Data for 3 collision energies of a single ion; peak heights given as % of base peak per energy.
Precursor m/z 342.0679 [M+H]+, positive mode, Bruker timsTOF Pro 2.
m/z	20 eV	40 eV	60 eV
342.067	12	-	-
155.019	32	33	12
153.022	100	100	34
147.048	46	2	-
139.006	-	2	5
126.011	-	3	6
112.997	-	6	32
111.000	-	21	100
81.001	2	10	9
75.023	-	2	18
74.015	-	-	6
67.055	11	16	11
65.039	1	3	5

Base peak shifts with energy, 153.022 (C7H6ClN2+) first, then 111.000 (C6H4Cl+) at the top of the ramp.
FRAGMENTS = 153.022 C7H6ClN2+, 147.048 C6H11O2S+, 111.000 C6H4Cl+, 75.023 C6H3+, 67.055 C5H7+
FORMULA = C14H16ClN3O3S
SMILES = CS(=O)(=O)CC1(CNc2nc(-c3ccc(Cl)cc3)no2)CC1
